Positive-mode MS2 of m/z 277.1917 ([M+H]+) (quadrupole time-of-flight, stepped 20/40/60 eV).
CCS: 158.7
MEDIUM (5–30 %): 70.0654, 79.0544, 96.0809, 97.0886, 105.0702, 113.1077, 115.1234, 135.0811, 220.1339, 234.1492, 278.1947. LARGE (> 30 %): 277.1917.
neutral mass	276.1838
fragments	234.1492 C14H20NO2+, 220.1339 C13H18NO2+, 135.0811 C9H11O+, 115.1234 C6H15N2+, 105.0702 C8H9+, 97.0886 C6H11N+, 96.0809 C6H10N+, 70.0654 C4H8N+
formula	C16H24N2O2
rdbe	6
groups	amide, tertiary amine, benzene ring
smiles	Cc1ccc(C)c(OCC(=O)N2CCCN(C)CC2)c1
